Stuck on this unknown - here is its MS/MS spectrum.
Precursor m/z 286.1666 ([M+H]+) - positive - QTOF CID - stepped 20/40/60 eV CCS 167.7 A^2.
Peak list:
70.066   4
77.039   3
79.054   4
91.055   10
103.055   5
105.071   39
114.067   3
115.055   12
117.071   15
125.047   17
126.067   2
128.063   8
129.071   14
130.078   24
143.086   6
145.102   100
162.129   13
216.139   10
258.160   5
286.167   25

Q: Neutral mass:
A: 285.1590
Q: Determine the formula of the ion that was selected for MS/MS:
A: C15H20N5O+
Q: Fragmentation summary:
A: 145.102 C11H13+; 130.078 C10H10+; 105.071 C8H9+
Q: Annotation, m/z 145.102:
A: C11H13+
Q: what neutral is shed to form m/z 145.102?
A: C4H7N5O
Q: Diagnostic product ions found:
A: 91.055 = benzyl/tropylium
Q: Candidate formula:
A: C15H19N5O
Q: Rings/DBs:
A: 9
Q: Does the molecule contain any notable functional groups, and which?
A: amide; benzene ring; pyrrolidine
Q: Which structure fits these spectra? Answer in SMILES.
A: Cc1ccc(C2CCCN2C(=O)CCc2nn[nH]n2)cc1
Q: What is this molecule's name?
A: 1-[2-(4-methylphenyl)pyrrolidin-1-yl]-3-(2H-1,2,3,4-tetrazol-5-yl)propan-1-one
